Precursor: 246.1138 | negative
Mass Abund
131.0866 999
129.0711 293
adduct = [M-H]-
formula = C14H17NO3
precursor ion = C14H16NO3-
name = 1-ethyl-2-(3-methylphenyl)-5-oxopyrrolidine-3-carboxylic acid
smiles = CCN1C(=O)CC(C(=O)O)C1c1cccc(C)c1
instrument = Bruker timsTOF Pro 2
collision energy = 40 eV
ccs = 165.0
